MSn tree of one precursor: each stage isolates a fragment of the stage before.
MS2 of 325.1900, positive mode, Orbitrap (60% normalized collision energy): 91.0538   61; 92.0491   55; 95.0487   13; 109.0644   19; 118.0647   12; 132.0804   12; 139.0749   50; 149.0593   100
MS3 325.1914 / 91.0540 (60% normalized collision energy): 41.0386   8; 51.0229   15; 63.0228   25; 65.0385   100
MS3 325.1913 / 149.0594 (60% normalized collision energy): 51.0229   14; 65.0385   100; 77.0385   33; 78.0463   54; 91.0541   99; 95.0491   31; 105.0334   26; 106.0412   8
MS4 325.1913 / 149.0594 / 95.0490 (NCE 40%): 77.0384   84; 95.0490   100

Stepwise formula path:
C20H25N2O2+, minus C13H18N2O2 gives C7H7+
C20H25N2O2+, minus C11H16N2 gives C9H9O2+, minus C3H2O gives C6H7O+
Q: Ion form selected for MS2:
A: [M+H]+
Q: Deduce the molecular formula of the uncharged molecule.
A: C20H24N2O2
Q: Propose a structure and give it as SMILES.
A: COc1cc(C(=O)N2CCC(Cc3cccnc3)CC2)ccc1C
